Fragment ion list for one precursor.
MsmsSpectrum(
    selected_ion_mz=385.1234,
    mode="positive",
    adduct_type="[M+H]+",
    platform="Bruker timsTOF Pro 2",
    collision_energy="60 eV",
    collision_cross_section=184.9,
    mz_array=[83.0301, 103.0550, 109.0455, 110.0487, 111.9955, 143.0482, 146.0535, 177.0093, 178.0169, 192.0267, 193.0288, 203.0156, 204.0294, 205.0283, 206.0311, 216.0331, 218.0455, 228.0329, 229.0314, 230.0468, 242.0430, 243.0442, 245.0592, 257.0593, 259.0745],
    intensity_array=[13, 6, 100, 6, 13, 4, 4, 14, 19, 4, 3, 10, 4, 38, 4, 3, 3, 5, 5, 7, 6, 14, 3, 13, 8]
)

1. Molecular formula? C20H18ClFN4O
2. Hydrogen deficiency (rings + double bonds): 13
3. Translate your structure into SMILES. N#Cc1c(N2CCC(CO)(Cc3ccc(F)cc3)C2)nc2cc(Cl)ccn12
